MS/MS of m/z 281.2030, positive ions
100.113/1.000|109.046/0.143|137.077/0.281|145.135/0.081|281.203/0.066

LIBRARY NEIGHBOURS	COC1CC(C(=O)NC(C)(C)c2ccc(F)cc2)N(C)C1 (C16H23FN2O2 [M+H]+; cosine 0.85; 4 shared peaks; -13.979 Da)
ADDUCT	[M+H]+
NEUTRAL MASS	280.1951
FORMULA	C16H25FN2O
GROUPS	amide; secondary amine; benzene ring; aryl fluoride
SMILES	CCC(NC(=O)C(CC(C)C)NC)c1ccc(F)cc1
INSTRUMENT	Bruker timsTOF Pro 2
COLLISION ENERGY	20 eV
CCS	172.3
